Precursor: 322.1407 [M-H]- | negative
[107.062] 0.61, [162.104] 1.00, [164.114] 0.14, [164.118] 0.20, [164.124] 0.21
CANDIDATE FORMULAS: C15H21N3O5 (-0.4 ppm), C18H20F3NO (-5.3 ppm), C17H23FNO2P (+9.1 ppm), C14H22N5O2P (-9.7 ppm); 35 CHNOPSFCl formulas within 10 ppm
FORMULA: C15H21N3O5
PRECURSOR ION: C15H20N3O5-
SMILES: Cc1nc(C2CCN(C(=O)OC3CCOC3)CC2)[nH]c1C(=O)O
INSTRUMENT: Bruker timsTOF Pro 2
COLLISION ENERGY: 60 eV
CCS: 199.2
